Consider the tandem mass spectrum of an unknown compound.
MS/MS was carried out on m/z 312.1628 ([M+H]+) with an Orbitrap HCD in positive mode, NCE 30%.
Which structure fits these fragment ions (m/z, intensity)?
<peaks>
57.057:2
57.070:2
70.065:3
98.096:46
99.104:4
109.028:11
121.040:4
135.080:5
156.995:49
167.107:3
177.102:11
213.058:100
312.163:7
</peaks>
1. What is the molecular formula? C16H25NO3S
2. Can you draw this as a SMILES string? CCCCOc1ccc(S(=O)(=O)N2CCCCCC2)cc1
3. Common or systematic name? 1-((4-butoxyphenyl)sulfonyl)azepane
